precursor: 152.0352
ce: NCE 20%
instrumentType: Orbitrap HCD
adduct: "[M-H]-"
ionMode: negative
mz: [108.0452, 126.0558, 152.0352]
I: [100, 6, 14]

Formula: C7H7NO3
Class: Pyridines and derivatives / Pyridinecarboxylic acids and derivatives
Smiles: Cn1cc(C(=O)O)ccc1=O
Name: 1-methyl-6-oxo-1,6-dihydropyridine-3-carboxylic acid
